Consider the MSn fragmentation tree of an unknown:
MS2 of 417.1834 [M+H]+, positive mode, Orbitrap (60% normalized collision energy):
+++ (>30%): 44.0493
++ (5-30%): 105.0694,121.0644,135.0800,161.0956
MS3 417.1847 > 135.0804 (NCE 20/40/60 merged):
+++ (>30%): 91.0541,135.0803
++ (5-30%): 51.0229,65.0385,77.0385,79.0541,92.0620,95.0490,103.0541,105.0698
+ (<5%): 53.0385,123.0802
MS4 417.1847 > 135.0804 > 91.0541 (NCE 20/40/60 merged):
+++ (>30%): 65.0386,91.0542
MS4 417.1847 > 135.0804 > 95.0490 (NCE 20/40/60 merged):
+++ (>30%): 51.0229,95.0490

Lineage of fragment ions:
C22H29N2O4S+ -(C13H18N2O3S)-> C9H11O+ -(C2H4O)-> C7H7+
C22H29N2O4S+ -(C13H18N2O3S)-> C9H11O+ -(C3H4)-> C6H7O+
What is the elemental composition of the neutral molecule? C22H28N2O4S. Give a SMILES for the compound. CCS(=O)(=O)c1ccc(C(C)NC(=O)N2CCCc3cc(OC)ccc3C2)cc1.
